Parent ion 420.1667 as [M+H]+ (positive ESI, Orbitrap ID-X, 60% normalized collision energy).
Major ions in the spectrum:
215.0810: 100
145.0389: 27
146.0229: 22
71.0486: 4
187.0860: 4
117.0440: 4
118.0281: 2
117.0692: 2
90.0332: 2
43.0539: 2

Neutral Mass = 419.1594
Formula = C22H21N5O4
Rdbe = 15
Groups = amide, benzene ring
Smiles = CC(C)c1nc(-c2ccc(C(=O)NCc3noc(COc4ccccc4)n3)cc2)no1
Name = N-{[5-(PHENOXYMETHYL)-1,2,4-OXADIAZOL-3-YL]METHYL}-4-[5-(PROPAN-2-YL)-1,2,4-OXADIAZOL-3-YL]BENZAMIDE
